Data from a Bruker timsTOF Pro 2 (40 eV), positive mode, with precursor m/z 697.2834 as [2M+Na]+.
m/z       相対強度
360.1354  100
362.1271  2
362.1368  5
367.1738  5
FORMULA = C16H23N3O3S
PRECURSOR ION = C32H46N6NaO6S2+
FRAGMENTS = 360.1354 C16H23N3NaO3S+
SMILES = Cn1cc(C2CS(=O)(=O)CCN2C(=O)CC2=CCCCC2)cn1
